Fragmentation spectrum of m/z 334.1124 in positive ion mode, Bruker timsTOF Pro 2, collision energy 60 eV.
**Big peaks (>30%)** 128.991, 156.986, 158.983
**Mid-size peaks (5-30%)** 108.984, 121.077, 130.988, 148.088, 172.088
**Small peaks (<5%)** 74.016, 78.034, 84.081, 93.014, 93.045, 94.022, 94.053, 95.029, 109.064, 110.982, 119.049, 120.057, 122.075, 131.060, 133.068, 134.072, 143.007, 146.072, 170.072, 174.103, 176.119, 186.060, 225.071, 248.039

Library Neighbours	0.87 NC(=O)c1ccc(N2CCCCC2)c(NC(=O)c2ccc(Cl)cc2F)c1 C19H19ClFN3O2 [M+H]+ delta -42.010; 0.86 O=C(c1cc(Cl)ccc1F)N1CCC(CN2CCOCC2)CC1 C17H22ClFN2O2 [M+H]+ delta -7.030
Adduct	[M+H]+
Neutral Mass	333.1044
Formula	C17H17ClFN3O
Fragments	156.986 C7H3ClFO+, 128.991 C6H3ClF+, 108.984 C6H2Cl+
Smiles	O=C(Nc1cccnc1N1CCCCC1)c1ccc(Cl)cc1F
Name	4-chloro-2-fluoro-N-[2-(piperidin-1-yl)pyridin-3-yl]benzamide
